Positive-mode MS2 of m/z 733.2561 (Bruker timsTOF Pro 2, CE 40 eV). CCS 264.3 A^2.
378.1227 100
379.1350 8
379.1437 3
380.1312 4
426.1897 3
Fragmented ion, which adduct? [2M+Na]+
Elemental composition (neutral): C19H18FN3O3
Formula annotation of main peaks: 378.1227 C19H18FN3NaO3+
